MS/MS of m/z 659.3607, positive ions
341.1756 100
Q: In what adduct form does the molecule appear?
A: [2M+Na]+
Q: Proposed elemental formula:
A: C17H23FN4O
Q: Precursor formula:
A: C34H46F2N8NaO2+
Q: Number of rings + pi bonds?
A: 8
Q: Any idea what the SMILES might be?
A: Cc1c(C(=O)NC(c2ccccc2F)C(C)C)nnn1C(C)C
Q: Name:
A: N-[1-(2-fluorophenyl)-2-methylpropyl]-5-methyl-1-(propan-2-yl)-1H-1,2,3-triazole-4-carboxamide
Q: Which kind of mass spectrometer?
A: Bruker timsTOF Pro 2
Q: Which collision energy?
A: 60 eV
Q: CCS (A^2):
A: 263.6
